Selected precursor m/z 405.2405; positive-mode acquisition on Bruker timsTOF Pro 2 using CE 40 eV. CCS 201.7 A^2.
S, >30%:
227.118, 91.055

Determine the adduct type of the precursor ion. [M+H]+
Candidate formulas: C23H28N6O (+1.9 ppm), C15H29F5N6O (+2.3 ppm), C28H30F2 (+4.1 ppm), C12H30F2N8O5 (+6.2 ppm); 66 CHNOPSFCl formulas within 10 ppm
Which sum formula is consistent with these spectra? C23H28N6O
Fragment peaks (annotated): 227.118 C14H15N2O+, 91.055 C7H7+
Translate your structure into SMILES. CC(C)c1c(C(=O)NC2CCN(c3ncccn3)CC2)cnn1Cc1ccccc1
